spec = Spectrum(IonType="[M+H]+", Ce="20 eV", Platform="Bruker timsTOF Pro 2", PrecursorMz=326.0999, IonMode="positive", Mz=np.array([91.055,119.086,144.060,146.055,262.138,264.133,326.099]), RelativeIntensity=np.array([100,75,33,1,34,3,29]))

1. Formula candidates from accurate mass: C14H16F5NS (+0.8 ppm), C14H19N3O2S2 (+2.3 ppm), C13H15F4NO4 (-3.4 ppm), C11H21ClN3O4P (-9.8 ppm); 62 CHNOPSFCl formulas within 10 ppm
2. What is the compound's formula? C14H19N3O2S2
3. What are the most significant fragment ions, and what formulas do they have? 144.060 C5H10N3S+; 119.086 C9H11+; 91.055 C7H7+
4. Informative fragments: 91.055 = benzyl/tropylium
5. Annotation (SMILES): CC(C)c1nnc(NS(=O)(=O)CC(C)c2ccccc2)s1
